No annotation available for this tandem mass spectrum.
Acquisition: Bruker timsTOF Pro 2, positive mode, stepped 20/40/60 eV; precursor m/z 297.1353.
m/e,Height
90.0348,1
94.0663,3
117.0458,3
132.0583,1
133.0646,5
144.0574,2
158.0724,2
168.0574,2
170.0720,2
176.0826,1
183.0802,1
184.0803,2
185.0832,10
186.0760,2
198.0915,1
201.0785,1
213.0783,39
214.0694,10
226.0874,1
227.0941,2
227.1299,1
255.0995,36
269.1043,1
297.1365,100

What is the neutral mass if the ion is [M+H]+? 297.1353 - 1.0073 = 296.1280 Da.
Within 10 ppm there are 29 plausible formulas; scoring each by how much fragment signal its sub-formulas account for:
C16H16N4O2 +2.4 ppm, 89%
C8H20N6O4S +4.6 ppm, 82%
C11H16F4N4O +6.8 ppm, 71%
C9H13FN10O +7.6 ppm, 89%
C9H21FN6S2 +9.1 ppm, 79%
Parsimony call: C16H16N4O2 (+2.4 ppm, RDBE 11) beats C9H13FN10O, which covers the fragments equally but needs more heteroatom kinds.
Can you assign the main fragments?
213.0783 C11H9N4O+, loss of C5H8O
185.0832 C10H9N4+, loss of C6H8O2
Compound: CC(=O)Nc1ccc(-c2noc(C3(C#N)CCCC3)n2)cc1; Formula: C16H16N4O2
